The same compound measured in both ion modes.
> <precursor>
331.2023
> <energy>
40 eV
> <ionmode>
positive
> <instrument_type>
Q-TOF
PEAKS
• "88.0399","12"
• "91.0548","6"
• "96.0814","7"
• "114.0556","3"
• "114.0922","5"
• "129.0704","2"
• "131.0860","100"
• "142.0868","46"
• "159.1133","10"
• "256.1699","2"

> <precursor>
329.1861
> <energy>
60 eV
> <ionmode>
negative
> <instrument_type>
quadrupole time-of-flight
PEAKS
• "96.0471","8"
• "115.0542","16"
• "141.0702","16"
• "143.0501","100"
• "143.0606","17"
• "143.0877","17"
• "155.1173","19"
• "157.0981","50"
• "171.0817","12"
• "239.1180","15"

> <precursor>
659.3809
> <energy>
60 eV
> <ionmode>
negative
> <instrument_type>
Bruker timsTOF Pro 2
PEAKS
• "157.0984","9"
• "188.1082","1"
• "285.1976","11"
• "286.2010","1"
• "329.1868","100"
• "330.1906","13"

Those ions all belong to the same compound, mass 330.1950 from 331.2023 as [M+H]+; 330.1934 from 329.1861 as [M-H]-; 330.1941 from 659.3809 as [2M-H]-.
1. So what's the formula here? C19H26N2O3
2. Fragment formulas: from the [2M-H]- precursor, 329.1868 C19H25N2O3-; 285.1976 C18H25N2O-; 157.0984 C7H13N2O2-
3. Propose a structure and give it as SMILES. O=C(O)CN1CCC(NC(=O)CC2CCCc3ccccc32)CC1
